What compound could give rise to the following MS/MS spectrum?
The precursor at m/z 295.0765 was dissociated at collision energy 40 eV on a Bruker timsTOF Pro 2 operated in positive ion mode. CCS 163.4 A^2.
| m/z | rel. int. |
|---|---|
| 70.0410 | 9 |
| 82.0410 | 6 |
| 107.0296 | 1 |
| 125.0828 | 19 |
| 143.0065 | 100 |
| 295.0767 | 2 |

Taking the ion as [M+H]+, the neutral mass is 295.0765 - 1.0073 = 294.0692 Da.
Taking C13H12ClFN4O from the 55 candidates at 10 ppm (+2.9 ppm error, RDBE 9).
Fragment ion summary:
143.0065 C7H5ClF+, loss of C6H8N4O
70.0410 C2H4N3+, loss of C11H9ClFNO
Interpreted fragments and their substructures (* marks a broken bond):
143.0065 *Cc1c(F)cccc1Cl
70.0410 *c1nncn1*
Final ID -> O=C(Cc1c(F)cccc1Cl)N1CCn2cnnc2C1 | C13H12ClFN4O
